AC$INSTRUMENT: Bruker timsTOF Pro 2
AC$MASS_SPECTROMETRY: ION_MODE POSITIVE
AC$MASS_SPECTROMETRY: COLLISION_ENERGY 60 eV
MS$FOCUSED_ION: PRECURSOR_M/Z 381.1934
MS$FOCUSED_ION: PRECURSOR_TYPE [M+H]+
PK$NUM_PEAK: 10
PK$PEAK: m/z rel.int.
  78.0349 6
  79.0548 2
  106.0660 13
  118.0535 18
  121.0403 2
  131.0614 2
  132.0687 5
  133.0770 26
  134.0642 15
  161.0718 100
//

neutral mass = 380.1848
fragments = 161.0718 C9H9N2O+, 133.0770 C8H9N2+, 132.0687 C8H8N2+, 118.0535 C7H6N2+, 106.0660 C7H8N+, 78.0349 C5H4N+
formula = C21H24N4O3
groups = amide, aniline nitrogen, benzene ring, pyridine, morpholine
smiles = Cc1ccc(NC(=O)c2ccc(NC3CC3)nc2)cc1C(=O)N1CCOCC1
name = 6-(cyclopropylamino)-N-[4-methyl-3-(morpholine-4-carbonyl)phenyl]pyridine-3-carboxamide
